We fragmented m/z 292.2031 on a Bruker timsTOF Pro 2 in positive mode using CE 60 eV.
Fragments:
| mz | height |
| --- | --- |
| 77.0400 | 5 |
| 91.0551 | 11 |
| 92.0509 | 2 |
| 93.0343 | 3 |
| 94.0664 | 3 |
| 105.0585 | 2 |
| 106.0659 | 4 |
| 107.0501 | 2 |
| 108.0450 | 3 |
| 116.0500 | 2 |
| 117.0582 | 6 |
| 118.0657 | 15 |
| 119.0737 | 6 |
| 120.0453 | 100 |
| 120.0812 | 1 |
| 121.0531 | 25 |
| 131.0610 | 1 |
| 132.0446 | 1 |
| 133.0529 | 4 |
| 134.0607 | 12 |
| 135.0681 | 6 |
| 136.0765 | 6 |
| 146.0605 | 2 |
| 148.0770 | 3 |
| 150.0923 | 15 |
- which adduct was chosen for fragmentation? [M+H]+
- what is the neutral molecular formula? C16H25N3O2
- 2D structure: COc1ccccc1N1CCN(C(=O)C(C)(C)CN)CC1
- Identity: 3-amino-1-[4-(2-methoxyphenyl)piperazin-1-yl]-2,2-dimethylpropan-1-one
